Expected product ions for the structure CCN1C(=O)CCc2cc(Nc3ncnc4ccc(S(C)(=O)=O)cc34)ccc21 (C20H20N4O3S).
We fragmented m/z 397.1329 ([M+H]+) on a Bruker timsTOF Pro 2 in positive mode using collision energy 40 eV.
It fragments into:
Dominant [> 30 %]	397.134	262.122
Intermediate [5–30 %]	369.104	368.095	317.141	275.130	261.114	235.112
Minor [≤ 5 %]	290.116	289.146	289.109
Ion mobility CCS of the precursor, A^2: 205.9
